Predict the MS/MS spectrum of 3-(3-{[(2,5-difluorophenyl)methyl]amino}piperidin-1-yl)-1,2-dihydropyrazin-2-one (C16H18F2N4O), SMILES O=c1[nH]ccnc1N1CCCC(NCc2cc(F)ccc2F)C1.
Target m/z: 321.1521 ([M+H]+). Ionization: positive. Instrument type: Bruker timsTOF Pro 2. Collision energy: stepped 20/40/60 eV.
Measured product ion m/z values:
- Big peaks, > 30 %: 178.0981
- Mid-size peaks, 5–30 %: 150.0666	321.1526	124.0509
- Small peaks, ≤ 5 %: 136.0508	97.0398	137.0715	127.0356
CCS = 169.7
